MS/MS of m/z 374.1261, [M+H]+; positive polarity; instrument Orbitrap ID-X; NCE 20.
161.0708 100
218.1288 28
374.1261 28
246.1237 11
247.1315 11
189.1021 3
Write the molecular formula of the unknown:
C19H20ClN3O3
Calculate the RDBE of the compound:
11
Any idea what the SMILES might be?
N(Cc1cc(-c2ccco2)n(C)n1)C(=O)C(C)(C)Oc1ccc(Cl)cc1
